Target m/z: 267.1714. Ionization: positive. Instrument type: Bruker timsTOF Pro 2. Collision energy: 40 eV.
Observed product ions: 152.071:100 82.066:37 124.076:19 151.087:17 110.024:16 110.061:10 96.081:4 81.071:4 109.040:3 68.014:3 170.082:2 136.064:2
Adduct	[M+H]+
Candidate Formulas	C7H22N8OS (+1.5 ppm), C14H22N2O3 (+4.1 ppm), C9H23ClN6O (+7.3 ppm), C7H19FN8O2 (+9.9 ppm); 13 CHNOPSFCl formulas within 10 ppm
Formula	C14H22N2O3
Fragments	152.071 C8H10NO2+; 151.087 C8H11N2O+; 124.076 C7H10NO+; 110.061 C6H8NO+; 110.024 C5H4NO2+; 96.081 C6H10N+; 82.066 C5H8N+; 81.071 C6H9+
Smiles	Cc1oc(C(C)C)nc1C(=O)NC1COCC1(C)C
